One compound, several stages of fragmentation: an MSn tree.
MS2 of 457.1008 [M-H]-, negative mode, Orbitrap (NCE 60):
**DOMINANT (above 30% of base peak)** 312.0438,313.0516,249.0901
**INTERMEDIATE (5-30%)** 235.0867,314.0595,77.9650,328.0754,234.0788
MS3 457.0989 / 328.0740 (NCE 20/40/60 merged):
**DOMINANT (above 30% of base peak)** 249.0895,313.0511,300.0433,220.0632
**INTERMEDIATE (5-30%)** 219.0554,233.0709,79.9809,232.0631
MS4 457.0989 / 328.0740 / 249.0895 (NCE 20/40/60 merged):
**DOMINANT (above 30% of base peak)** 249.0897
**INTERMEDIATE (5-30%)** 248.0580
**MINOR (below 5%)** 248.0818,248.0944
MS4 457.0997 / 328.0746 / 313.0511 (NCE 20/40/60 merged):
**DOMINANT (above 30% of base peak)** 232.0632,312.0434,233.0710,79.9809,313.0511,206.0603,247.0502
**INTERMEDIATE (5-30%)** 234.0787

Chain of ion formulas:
C21H21N4O4S2-, minus C5H7NOS gives C16H14N3O3S-, minus CH3 gives C15H11N3O3S-
Formula: C21H22N4O4S2
Name: 4-{[8-METHOXY-2-(THIOMORPHOLINE-4-CARBONYL)QUINOLIN-4-YL]AMINO}BENZENE-1-SULFONAMIDE
Smiles: COc1cccc2c(Nc3ccc(S(N)(=O)=O)cc3)cc(C(=O)N3CCSCC3)nc12
